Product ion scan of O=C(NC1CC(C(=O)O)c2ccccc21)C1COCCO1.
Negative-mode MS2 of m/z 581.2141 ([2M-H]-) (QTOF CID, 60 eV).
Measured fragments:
strong (>30%): 130.0502 246.1136
medium (5-30%): 101.0255 130.0612 202.0884
weak (<5%): 115.0554 184.0735 184.0778
